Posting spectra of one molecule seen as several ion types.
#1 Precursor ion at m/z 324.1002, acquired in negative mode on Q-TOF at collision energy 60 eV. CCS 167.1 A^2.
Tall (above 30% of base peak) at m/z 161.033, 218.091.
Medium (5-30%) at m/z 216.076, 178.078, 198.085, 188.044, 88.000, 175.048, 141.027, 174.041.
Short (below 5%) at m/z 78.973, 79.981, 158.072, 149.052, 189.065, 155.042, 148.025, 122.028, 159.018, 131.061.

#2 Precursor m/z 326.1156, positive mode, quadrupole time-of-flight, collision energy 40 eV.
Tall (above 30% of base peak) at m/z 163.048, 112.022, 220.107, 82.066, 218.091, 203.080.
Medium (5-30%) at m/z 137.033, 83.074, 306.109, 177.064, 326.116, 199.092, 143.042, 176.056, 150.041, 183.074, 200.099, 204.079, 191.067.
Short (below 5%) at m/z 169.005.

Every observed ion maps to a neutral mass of 325.1075 from 324.1002 as [M-H]-; 325.1083 from 326.1156 as [M+H]+.
Q: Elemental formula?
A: C12H18F3N3O2S
Q: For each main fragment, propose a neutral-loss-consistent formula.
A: from the [M+H]+ precursor, 218.091 C9H11F3N3+, 203.080 C9H10F3N2+, 163.048 C6H6F3N2+, 137.033 C4H4F3N2+, 82.066 C5H8N+
Q: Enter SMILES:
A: CCCS(=O)(=O)N1CCC(c2nc(C(F)(F)F)c[nH]2)CC1
